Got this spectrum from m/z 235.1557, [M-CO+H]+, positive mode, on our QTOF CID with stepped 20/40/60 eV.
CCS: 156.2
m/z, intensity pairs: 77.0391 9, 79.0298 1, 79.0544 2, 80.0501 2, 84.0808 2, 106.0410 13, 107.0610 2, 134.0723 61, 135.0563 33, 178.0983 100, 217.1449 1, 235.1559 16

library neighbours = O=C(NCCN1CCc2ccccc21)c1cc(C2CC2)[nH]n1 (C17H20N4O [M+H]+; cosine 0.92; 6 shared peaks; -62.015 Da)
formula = C13H18N4O2
fragments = 178.0983 C9H12N3O+; 135.0563 C7H7N2O+; 134.0723 C7H8N3+; 106.0410 C5H4N3+
smiles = CC1(C)C(=O)NCCN1C(=O)c1n[nH]c2c1CCC2
